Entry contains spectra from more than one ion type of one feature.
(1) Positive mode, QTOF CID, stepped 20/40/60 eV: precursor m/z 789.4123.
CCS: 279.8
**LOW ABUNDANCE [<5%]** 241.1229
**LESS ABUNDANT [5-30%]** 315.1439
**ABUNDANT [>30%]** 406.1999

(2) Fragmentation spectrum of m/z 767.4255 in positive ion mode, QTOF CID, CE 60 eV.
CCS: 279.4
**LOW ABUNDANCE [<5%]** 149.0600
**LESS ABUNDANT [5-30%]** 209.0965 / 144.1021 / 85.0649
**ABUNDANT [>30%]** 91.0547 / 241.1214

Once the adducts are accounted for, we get 383.2115 from 789.4123 as [2M+Na]+; 383.2091 from 767.4255 as [2M+H]+.
{"formula": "C23H29NO4", "fragments": "from the [2M+H]+ precursor, 241.1214 C16H17O2+, 209.0965 C15H13O+, 144.1021 C7H14NO2+, 91.0547 C7H7+, 85.0649 C5H9O+", "smiles": "COc1cc(C(C)NC(=O)CC2CCCCO2)ccc1OCc1ccccc1", "name": "N-{1-[4-(benzyloxy)-3-methoxyphenyl]ethyl}-2-(oxan-2-yl)acetamide"}
